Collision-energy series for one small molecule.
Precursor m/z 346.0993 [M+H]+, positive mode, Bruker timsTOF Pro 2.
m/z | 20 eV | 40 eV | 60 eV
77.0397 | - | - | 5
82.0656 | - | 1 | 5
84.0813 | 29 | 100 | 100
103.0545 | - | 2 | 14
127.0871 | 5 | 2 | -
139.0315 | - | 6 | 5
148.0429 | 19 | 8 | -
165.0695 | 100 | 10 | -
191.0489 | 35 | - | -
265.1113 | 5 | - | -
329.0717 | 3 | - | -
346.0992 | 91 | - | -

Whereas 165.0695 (C5H13N2O2S+) is the most intense fragment under gentle conditions, 84.0813 (C5H10N+) prevails under harsh ones.
1. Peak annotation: 165.0695 C5H13N2O2S+, 148.0429 C5H10NO2S+, 103.0545 C8H7+, 84.0813 C5H10N+
2. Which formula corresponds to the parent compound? C14H20ClN3O3S
3. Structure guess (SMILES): NS(=O)(=O)C1CCCN(C(=O)NCCc2cccc(Cl)c2)C1
